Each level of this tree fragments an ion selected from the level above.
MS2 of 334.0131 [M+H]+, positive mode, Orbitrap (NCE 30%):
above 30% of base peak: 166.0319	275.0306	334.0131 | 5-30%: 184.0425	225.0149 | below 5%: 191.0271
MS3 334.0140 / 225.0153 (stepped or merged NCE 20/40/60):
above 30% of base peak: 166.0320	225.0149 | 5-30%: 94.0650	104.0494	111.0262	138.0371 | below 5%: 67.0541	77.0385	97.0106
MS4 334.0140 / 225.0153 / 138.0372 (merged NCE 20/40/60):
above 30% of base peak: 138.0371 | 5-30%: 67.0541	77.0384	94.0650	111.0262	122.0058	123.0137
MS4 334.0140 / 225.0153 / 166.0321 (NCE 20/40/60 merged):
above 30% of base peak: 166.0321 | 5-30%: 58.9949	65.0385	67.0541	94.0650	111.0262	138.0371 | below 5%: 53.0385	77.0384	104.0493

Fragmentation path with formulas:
C14H12N3OS3+, minus C5H3NS gives C9H9N2OS2+, minus CHNS gives C8H8NOS+
- Which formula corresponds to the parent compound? C14H11N3OS3
- SMILES: Cc1sc2nc3n(c(=O)c2c1C)N=C(c1cccs1)CS3
- Compound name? 7,8-dimethyl-2-(2-thienyl)-3H,9H-thieno[2',3':4,5]pyrimido[2,1-b][1,3,4]thiadiazin-9-one
